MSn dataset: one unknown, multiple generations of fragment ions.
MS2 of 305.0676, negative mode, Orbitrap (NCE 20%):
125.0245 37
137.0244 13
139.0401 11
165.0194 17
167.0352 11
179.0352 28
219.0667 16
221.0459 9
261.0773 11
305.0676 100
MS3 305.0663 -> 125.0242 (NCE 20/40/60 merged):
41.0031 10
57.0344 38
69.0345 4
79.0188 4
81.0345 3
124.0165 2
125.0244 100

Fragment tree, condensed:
C15H13O7- -(C9H8O4)-> C6H5O3-
Question: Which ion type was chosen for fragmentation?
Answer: [M-H]-
Question: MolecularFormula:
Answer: C15H14O7
Question: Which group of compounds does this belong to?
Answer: Flavonoids / Flavans
Question: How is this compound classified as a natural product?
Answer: Shikimates and Phenylpropanoids > Flavonoids
Question: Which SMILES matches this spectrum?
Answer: c1(O)cc(O)c2c(c1)OC(c1cc(O)c(O)c(O)c1)C(O)C2
Question: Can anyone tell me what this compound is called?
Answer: (+)-Gallocatechin
Question: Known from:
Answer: Camellia sinensis, Vitis vinifera, Acacia mearnsii, among others
